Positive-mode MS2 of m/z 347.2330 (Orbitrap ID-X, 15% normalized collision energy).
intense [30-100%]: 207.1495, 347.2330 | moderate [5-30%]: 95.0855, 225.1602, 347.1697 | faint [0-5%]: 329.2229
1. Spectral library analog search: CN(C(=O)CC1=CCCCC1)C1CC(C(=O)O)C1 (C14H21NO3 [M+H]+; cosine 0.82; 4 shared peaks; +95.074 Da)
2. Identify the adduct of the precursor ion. [M+H]+
3. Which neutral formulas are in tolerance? C20H30N2O3 (+0.2 ppm), C18H32F2N2S (+0.9 ppm), C13H27FN8O2 (+4.7 ppm); 10 CHNOPSFCl formulas within 5 ppm
4. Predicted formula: C20H30N2O3
5. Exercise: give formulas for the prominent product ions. 329.2229 C20H29N2O2+; 225.1602 C12H21N2O2+; 207.1495 C12H19N2O+; 95.0855 C7H11+
6. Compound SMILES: O=C(NC1COCC1NC(=O)C1CCC=CCC1)C1CCC=CCC1
